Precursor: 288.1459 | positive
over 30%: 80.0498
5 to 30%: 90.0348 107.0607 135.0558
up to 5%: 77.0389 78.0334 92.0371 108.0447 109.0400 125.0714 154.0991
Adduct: [M+H]+
Formula: C14H17N5O2
Groups: amide; pyrrolidine; pyrazole
Smiles: Cc1noc(C2CCN(C(=O)c3c[nH]nc3C3CC3)C2)n1
Instrument: Bruker timsTOF Pro 2
Collision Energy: 60 eV
Ccs: 167.3
